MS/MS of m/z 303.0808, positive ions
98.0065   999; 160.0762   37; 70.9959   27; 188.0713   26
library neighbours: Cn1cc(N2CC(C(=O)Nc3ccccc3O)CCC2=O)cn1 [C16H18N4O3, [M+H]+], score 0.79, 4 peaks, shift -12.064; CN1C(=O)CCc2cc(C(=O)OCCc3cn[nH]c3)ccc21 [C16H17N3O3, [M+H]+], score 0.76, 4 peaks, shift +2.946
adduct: [M+H]+
neutral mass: 302.0725
formula: C15H14N2O3S
fragments: 160.0762 C10H10NO+, 98.0065 C4H4NS+
groups: ester, lactam, benzene ring, thiazole
smiles: O=C1CCCN1c1cccc(C(=O)OCc2cncs2)c1
instrument: Bruker timsTOF Pro 2
collision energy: 40 eV
ccs: 168.1
